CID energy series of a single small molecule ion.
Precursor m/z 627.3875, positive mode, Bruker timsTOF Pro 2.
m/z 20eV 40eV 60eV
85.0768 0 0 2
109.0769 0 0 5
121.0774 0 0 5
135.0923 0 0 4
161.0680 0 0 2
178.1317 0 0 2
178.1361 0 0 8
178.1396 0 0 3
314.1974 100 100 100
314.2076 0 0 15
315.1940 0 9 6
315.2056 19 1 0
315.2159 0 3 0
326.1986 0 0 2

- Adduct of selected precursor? [2M+H]+
- Assign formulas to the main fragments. 314.1974 C17H24N5O+
- What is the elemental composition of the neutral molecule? C17H23N5O
- Exam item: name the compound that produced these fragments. 2-(3,5-dimethyl-1H-pyrazol-4-yl)-1-[4-(pyridin-4-yl)-1,4-diazepan-1-yl]ethan-1-one
- 2D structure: Cc1n[nH]c(C)c1CC(=O)N1CCCN(c2ccncc2)CC1
